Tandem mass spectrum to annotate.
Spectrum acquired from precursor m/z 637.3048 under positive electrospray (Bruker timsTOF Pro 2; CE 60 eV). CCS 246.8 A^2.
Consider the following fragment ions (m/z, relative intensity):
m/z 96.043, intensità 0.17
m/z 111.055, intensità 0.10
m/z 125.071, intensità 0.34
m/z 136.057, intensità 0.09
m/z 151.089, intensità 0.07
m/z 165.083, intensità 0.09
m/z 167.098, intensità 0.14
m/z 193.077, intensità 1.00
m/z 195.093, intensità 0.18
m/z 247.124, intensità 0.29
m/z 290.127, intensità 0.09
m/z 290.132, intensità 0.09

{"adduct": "[2M+H]+", "formula": "C16H19FN4O2", "smiles": "O=C(NC1C2CNCC21)N1CCN(c2cccc(F)c2)C(=O)C1"}
